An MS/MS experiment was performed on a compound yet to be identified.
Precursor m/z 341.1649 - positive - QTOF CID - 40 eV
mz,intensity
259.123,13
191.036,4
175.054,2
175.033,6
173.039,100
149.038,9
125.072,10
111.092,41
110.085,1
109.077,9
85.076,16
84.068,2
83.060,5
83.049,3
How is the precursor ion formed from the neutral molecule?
[M+H]+
Molecular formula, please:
C15H24N4O3S
Which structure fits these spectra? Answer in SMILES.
Cc1nn(C)c(C)c1S(=O)(=O)N1CCN(C(=O)C2CCC2)CC1
